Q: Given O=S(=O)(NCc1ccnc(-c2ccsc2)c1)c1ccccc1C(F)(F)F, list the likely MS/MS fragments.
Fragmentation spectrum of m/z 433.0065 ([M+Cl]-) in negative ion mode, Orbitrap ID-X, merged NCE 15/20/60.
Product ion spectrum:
over 30%:
397.0281 [C17H12F3N2O2S2-] / 64.9695 / 145.0259
5 to 30%:
68.9950 / 160.0214 / 63.9617 / 293.0536 / 112.9846
up to 5%:
141.0006
